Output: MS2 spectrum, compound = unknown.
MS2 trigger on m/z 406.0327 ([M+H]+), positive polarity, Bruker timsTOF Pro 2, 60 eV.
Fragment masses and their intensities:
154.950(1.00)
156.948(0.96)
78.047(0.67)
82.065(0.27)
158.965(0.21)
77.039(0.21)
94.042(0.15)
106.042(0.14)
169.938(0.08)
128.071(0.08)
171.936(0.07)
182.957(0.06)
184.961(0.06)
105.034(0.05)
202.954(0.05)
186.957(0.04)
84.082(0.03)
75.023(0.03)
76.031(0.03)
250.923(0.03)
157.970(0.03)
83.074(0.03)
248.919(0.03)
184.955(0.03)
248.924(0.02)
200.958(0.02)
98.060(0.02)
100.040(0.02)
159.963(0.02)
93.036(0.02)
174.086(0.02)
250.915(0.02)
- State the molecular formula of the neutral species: C15H20BrNO5S
- Any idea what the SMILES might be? CCOC(=O)C1CCN(S(=O)(=O)c2cc(Br)ccc2OC)CC1
